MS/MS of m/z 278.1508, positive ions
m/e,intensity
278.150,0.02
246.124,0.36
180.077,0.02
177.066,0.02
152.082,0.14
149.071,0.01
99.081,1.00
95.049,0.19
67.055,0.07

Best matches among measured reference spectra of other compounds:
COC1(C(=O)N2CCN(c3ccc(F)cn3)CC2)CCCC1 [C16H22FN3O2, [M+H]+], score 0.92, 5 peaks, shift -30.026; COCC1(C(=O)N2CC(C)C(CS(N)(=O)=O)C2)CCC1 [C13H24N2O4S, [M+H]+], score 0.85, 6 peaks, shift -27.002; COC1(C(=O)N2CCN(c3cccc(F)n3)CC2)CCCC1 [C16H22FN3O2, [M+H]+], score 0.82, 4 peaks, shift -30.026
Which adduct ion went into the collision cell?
[M+H]+
Formula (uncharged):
C14H19N3O3
Parent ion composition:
C14H20N3O3+
Fragment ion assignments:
246.124 C13H16N3O2+, 152.082 C7H10N3O+, 99.081 C6H11O+, 95.049 C6H7O+, 67.055 C5H7+
Structure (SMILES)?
CCCc1nc(-c2noc(C3(OC)CCCC3)n2)co1
MS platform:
Bruker timsTOF Pro 2
CE:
20 eV
